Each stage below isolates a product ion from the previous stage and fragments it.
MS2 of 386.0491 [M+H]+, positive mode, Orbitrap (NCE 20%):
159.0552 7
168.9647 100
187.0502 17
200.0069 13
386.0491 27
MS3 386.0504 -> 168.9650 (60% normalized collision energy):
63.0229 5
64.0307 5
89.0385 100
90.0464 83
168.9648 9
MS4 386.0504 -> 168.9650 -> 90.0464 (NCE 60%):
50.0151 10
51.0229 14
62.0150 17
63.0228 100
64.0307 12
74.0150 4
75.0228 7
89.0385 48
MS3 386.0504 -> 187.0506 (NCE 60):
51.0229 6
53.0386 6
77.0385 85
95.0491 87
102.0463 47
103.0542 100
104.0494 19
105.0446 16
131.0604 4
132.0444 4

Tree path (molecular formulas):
C18H17BrN3O2+ -(C11H11N3O2)-> C7H6Br+ -(Br)-> C7H6+
C18H17BrN3O2+ -(C8H10BrN)-> C10H7N2O2+
Give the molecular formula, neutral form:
C18H16BrN3O2
Structural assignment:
c1cccc(CN(C)C(=O)Cc2n[nH]c(=O)c3ccccc23)c1Br
